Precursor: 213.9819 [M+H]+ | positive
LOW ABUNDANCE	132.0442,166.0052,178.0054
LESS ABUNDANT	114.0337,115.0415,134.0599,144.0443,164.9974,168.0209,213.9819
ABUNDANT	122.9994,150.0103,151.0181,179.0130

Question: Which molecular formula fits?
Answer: C9H5Cl2NO
Question: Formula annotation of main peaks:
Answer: 179.0130 C9H6ClNO+, 151.0181 C8H6ClN+, 150.0103 C8H5ClN+, 144.0443 C9H6NO+, 115.0415 C8H5N+, 114.0337 C8H4N+
Question: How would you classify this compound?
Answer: Organoheterocyclic compounds > Quinolines and derivatives > Haloquinolines
Question: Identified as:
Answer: chloroxine
Question: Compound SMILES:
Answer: c1(O)c(Cl)cc(Cl)c2cccnc12
Question: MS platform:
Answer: Orbitrap ID-X
Question: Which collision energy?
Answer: NCE 60
